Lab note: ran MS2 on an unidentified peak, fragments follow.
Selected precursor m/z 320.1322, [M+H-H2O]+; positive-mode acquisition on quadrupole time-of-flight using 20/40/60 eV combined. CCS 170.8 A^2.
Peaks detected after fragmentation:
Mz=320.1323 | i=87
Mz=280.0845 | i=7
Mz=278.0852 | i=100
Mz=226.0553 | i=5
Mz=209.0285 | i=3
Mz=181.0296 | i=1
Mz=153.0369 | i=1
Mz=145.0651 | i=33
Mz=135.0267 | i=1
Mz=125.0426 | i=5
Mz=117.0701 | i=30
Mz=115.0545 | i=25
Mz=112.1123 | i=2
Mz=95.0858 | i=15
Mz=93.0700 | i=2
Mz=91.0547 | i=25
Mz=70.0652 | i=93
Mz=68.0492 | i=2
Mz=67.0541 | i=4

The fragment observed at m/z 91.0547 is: C7H7+
Are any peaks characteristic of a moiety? 91.0547 = benzyl/tropylium; 70.0652 = pyrrolinium (proline/pyrrolidine immonium)
Chemical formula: C17H23NO4S
Proposed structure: Cc1ccc2c(c1)CC(C(=O)N1CCCC1CC(C)O)S2(=O)=O
